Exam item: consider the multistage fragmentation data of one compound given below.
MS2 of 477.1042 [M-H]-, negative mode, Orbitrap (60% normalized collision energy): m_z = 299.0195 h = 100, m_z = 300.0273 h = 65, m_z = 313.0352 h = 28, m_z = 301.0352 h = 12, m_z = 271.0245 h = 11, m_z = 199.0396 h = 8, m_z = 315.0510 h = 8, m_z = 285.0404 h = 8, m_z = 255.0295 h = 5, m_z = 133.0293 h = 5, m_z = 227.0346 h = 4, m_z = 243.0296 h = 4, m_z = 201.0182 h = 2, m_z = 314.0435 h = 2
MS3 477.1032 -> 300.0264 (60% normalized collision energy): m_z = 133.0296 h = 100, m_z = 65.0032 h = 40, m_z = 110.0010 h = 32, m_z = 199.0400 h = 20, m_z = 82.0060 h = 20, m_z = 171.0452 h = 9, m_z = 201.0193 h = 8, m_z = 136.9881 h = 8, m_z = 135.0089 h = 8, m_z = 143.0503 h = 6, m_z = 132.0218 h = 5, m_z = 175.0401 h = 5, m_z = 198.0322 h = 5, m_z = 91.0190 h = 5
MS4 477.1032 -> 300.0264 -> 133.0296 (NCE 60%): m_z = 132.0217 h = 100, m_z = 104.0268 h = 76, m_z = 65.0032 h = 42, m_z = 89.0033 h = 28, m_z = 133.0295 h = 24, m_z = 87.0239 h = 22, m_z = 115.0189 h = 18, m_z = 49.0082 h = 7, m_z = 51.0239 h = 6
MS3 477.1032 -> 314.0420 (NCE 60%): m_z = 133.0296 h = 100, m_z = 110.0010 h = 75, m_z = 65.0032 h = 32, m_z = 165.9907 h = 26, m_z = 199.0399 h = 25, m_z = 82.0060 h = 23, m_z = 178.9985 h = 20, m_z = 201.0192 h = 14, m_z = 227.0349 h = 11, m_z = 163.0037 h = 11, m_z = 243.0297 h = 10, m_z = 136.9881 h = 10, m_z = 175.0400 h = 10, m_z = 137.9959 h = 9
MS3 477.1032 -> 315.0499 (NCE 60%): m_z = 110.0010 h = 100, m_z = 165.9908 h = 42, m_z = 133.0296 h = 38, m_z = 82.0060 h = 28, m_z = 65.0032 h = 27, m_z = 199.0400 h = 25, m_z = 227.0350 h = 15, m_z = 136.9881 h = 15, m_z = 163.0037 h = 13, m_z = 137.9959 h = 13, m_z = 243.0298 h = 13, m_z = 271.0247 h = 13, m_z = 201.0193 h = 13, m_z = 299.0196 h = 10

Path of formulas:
C22H21O12- -(C7H13O5)-> C15H8O7-
C22H21O12- -(C6H11O5)-> C16H10O7-
C22H21O12- -(C6H10O5)-> C16H11O7-
1. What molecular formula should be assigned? C22H22O12
2. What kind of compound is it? Flavonoids
3. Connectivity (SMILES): COc1c(OC2OC(CO)C(O)C(O)C2O)cc2oc(-c3ccc(O)c(O)c3)cc(=O)c2c1O
4. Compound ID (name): Nepitrin
5. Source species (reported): Salvia rosmarinus, Pentanema britannicum, Salvia officinalis and 5 more
